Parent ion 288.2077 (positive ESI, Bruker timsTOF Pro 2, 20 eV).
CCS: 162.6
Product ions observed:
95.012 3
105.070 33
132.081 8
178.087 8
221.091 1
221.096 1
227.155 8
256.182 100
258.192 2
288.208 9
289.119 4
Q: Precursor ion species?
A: [M+H]+
Q: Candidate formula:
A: C17H25N3O
Q: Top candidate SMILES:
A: COCc1cccc(CNCc2c[nH]nc2C(C)(C)C)c1
